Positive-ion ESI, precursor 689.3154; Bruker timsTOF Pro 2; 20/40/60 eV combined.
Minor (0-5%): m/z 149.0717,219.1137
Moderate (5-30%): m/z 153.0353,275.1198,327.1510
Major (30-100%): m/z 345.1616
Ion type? [2M+H]+. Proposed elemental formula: C19H21FN2O3. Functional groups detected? amide, methoxy, benzene ring, aryl fluoride. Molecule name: 4-fluoro-3-methoxy-N-[2-methyl-5-(2-methylpropanamido)phenyl]benzamide. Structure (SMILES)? c1(NC(=O)C(C)C)ccc(C)c(NC(=O)c2ccc(F)c(OC)c2)c1.
